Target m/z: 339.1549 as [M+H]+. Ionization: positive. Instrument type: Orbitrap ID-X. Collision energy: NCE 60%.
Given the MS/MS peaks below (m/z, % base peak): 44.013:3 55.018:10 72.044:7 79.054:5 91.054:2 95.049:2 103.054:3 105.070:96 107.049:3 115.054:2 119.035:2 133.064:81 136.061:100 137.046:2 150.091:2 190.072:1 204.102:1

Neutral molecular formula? C17H18N6O2
Which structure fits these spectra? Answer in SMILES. Nc1ncnc2c1ncn2CCC(=O)NC1COc2ccccc2C1
